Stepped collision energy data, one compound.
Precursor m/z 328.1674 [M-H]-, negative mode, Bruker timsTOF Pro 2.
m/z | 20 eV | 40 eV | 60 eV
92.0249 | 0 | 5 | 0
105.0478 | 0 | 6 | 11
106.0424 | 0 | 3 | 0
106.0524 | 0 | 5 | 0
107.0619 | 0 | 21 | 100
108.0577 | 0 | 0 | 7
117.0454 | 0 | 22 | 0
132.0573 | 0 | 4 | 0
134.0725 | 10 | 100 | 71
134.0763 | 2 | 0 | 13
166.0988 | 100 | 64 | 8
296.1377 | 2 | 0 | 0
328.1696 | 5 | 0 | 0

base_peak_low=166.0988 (C8H12N3O-); base_peak_high=107.0619 (C6H7N2-)
fragments: 166.0988 C8H12N3O-, 134.0763 C9H10O-, 134.0725 C7H8N3-, 117.0454 C7H5N2-, 107.0619 C6H7N2-, 105.0478 C6H5N2-
formula: C18H23N3O3
smiles: C1C(OC)CN(C(=O)Cc2cccc(COC)c2)C1c1ncc[nH]1
name: 1-[(2S,4R)-2-(1H-imidazol-2-yl)-4-methoxypyrrolidin-1-yl]-2-[3-(methoxymethyl)phenyl]ethan-1-one
